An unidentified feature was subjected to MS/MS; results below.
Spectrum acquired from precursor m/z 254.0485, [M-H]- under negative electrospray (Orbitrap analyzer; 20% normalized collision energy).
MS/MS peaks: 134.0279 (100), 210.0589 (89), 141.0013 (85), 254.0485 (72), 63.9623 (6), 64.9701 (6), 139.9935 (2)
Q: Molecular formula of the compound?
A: C11H13NO4S
Q: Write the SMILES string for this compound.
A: O=C(O)c1cccc(S(=O)(=O)N2CCCC2)c1
